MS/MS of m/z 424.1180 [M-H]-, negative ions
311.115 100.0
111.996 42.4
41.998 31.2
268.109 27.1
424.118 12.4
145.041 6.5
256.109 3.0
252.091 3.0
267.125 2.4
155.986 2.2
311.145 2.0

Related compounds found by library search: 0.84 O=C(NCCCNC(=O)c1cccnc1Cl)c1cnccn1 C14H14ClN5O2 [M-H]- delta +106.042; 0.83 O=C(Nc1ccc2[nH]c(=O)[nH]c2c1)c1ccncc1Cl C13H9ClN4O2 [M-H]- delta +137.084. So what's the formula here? C21H20ClN5O3. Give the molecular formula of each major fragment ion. 311.115 C16H15N4O3-; 268.109 C15H14N3O2-; 145.041 C8H5N2O-; 111.996 C5H3ClN-; 41.998 CNO-. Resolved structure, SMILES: O=C(NCC1CCCN(C(=O)c2n[nH]c3ccccc3c2=O)C1)c1ccncc1Cl. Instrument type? Orbitrap ID-X. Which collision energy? NCE 45.
